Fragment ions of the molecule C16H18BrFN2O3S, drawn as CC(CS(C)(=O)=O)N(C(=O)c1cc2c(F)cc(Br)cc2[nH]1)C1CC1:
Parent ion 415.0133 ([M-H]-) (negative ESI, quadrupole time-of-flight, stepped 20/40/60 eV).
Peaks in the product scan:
major (30-100%): 211.952 294.989
moderate (5-30%): 78.919 78.986
minor (0-5%): 63.964 415.014
Collision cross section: 184.0
